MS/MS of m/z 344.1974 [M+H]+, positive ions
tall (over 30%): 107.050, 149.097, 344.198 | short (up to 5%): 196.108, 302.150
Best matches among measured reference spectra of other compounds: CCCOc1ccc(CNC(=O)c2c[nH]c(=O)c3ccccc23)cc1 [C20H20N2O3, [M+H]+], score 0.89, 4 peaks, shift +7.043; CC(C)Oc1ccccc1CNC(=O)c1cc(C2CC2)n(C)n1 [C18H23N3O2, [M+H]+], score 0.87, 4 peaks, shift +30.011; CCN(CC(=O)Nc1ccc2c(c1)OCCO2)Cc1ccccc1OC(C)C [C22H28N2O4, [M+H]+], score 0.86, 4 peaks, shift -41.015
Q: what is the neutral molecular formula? C19H25N3O3
Proposed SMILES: Cc1nnc(C23COCC2CN(Cc2ccccc2OC(C)C)C3)o1
MS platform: Bruker timsTOF Pro 2
Collision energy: 20 eV
CCS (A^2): 180.4
